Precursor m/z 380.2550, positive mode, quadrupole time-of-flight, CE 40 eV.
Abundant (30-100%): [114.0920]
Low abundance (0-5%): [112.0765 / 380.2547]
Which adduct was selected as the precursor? [M+H]+
Assigned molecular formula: C20H33N3O4
Fragment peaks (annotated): 114.0920 C6H12NO+
Q: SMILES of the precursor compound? N1(C(C)C(=O)N2CCN(C(=O)C3CC3)C3(CCOCC3)CC2)CCOCC1
